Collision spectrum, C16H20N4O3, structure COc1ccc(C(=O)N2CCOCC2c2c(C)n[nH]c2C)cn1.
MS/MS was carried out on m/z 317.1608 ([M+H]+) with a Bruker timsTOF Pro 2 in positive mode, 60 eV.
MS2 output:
**weak** 135.056 [C7H7N2O+]
**medium** 93.022; 80.050 [C5H6N+]; 139.087 [C7H11N2O+]; 110.085 [C6H10N2+]; 109.077 [C6H9N2+]; 78.034 [C5H4N+]; 79.019 [C5H3O+]; 81.034
**strong** 136.040 [C7H6NO2+]; 95.014 [C5H3O2+]; 108.045 [C6H6NO+]
